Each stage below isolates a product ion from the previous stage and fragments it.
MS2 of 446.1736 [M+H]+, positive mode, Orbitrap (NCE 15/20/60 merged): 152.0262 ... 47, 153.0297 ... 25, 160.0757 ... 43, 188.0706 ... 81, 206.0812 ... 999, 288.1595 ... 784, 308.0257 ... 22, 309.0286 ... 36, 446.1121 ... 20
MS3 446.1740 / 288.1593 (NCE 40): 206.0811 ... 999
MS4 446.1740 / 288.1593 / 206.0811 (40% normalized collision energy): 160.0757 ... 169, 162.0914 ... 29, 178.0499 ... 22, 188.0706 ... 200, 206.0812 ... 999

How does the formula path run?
C24H29ClNO5+, minus C7H7ClO2 gives C17H22NO3+, minus C6H10 gives C11H12NO3+
Formula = C24H28ClNO5
Smiles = COc1cc(C2C(C(=O)OC3CCCCC3)=C(C)NC3=C2C(=O)CCC3)cc(Cl)c1O
Name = cyclohexyl 4-(3-chloro-4-hydroxy-5-methoxyphenyl)-2-methyl-5-oxo-1,4,5,6,7,8-hexahydroquinoline-3-carboxylate
